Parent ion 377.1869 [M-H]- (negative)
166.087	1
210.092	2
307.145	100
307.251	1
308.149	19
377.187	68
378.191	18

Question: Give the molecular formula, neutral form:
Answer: C23H26N2O3
Question: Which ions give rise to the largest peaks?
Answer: 307.145 C19H19N2O2-
Question: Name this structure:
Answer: 1-butanoyl-N-[3-(2,3-dihydro-1-benzofuran-5-yl)phenyl]pyrrolidine-2-carboxamide
Question: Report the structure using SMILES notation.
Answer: CCCC(=O)N1CCCC1C(=O)Nc1cccc(-c2ccc3c(c2)CCO3)c1
Question: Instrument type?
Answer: Bruker timsTOF Pro 2
Question: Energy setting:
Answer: 20 eV
Question: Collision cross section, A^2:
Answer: 204.3
